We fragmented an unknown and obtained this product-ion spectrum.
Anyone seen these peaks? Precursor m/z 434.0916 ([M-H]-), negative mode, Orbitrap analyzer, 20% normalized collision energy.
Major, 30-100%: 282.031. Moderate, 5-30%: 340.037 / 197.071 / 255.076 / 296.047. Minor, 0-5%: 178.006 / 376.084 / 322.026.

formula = C23H18ClN3O4
groups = carboxylic acid, phenol, benzene ring, pyridine, aryl chloride
name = Mcl1-IN-1
smiles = c1cccc(C(Nc2ccccn2)c2cc(Cl)c3cccnc3c2O)c1OCC(=O)O
